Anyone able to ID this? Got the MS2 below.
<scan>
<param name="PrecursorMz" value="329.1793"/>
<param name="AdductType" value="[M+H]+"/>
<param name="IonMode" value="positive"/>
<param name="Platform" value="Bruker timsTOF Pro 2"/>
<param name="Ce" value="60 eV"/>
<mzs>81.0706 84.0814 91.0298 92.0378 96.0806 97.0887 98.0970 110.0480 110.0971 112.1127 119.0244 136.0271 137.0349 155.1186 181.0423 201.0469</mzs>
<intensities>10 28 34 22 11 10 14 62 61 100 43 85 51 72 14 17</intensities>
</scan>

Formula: C15H22F2N4O2
Smiles: CN1CCCC(CNC(=O)Nc2cccnc2OCC(F)F)C1
